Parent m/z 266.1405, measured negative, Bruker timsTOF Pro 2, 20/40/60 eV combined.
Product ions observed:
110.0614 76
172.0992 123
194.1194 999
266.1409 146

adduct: [M-H]-
neutral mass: 267.1471
formula: C14H21NO4
groups: carboxylic acid, amide
smiles: C(=O)(C1CC=CC1)N(CCC(=O)O)CC1CCCO1
